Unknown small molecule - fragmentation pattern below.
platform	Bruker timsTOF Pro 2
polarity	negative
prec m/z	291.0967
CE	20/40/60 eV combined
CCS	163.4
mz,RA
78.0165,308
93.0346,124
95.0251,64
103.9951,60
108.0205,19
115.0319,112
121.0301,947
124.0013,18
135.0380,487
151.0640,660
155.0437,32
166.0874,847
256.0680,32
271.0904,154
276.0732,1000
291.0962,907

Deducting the [M-H]- adduct from the precursor gives 291.0967 + 1.0073 = 292.1040 Da.
We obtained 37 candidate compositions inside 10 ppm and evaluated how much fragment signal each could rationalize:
C12H15F3N2O3 +1.7 ppm, 100%
C7H19ClF2N6S -3.0 ppm, 98%
C7H16ClF3N6O +4.6 ppm, 94%
C6H16F3N6O2P +5.2 ppm, 95%
C15H14F2N2O2 +5.6 ppm, 99%
Equally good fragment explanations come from C12H15F3N2O3 and C15H14F2N2O2. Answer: C12H15F3N2O3, with +1.7 ppm error and RDBE 5.
Product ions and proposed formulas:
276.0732 C11H11F3N2O3-, loss of a methyl radical (CH3)
166.0874 C9H12NO2-, loss of C3H2F3NO
151.0640 C8H9NO2-, loss of C4H5F3NO
135.0380 C4H5F2N2O-, loss of C8H9FO2
78.0165 C2H2F2N-, loss of C10H12FNO3
For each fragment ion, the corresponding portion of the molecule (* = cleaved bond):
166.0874 *N(C)Cc1ccc(OC)c(O)c1
Which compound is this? 1-[(3-hydroxy-4-methoxyphenyl)methyl]-1-methyl-3-(2,2,2-trifluoroethyl)urea, C12H15F3N2O3, SMILES COc1ccc(CN(C)C(=O)NCC(F)(F)F)cc1O.
